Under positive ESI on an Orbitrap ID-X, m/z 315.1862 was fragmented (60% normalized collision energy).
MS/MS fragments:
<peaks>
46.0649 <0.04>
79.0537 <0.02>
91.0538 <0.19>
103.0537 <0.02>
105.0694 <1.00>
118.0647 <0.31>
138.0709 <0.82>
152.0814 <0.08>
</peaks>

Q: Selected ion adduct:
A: [M+H]+
Q: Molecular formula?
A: C19H23FN2O
Q: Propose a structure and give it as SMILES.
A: CN(C)C(CNC(=O)CCc1ccccc1)c1ccc(F)cc1
